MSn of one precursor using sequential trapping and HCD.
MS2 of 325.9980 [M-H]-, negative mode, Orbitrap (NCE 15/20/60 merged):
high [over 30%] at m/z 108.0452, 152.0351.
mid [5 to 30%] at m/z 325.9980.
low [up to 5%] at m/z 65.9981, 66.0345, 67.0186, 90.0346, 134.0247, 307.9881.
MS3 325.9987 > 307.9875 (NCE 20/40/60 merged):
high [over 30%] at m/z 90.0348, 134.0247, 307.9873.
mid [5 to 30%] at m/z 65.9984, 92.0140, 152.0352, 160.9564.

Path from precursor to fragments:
C14H10Cl2NO4- -(H2O)-> C14H8Cl2NO3-
{"formula": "C14H11Cl2NO4", "smiles": "O=C(O)c1ccc(NCc2cc(Cl)cc(Cl)c2O)cc1O"}
